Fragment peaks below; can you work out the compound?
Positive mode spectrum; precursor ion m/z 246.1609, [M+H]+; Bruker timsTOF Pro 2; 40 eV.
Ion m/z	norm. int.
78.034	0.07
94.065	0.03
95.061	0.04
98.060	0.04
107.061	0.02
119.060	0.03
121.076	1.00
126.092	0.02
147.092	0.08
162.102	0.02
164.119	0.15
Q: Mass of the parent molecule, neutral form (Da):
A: 245.1528
Q: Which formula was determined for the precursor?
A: C14H20N3O+
Q: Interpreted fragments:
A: 164.119 C9H14N3+; 147.092 C9H11N2+; 121.076 C7H9N2+; 119.060 C7H7N2+; 98.060 C5H8NO+; 95.061 C5H7N2+; 78.034 C5H4N+
Q: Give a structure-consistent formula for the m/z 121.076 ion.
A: C7H9N2+
Q: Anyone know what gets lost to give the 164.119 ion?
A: C5H6O
Q: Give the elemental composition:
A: C14H19N3O
Q: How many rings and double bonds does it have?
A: 7
Q: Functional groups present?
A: amide; pyridine; piperazine
Q: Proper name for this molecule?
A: 1-cyclobutanecarbonyl-4-(pyridin-2-yl)piperazine
Q: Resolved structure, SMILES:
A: C1CCC1C(=O)N1CCN(c2ccccn2)CC1
